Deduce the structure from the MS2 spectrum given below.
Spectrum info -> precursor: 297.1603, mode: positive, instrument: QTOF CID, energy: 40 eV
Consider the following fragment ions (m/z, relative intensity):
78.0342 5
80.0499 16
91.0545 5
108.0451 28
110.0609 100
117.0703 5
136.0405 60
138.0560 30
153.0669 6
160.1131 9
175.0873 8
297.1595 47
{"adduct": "[M+H]+", "formula": "C18H20N2O2", "smiles": "c1c(C(=O)N2CCC(c3ccccc3)CC2)ccn(C)c1=O", "name": "1-methyl-4-(4-phenylpiperidine-1-carbonyl)-1,2-dihydropyridin-2-one"}
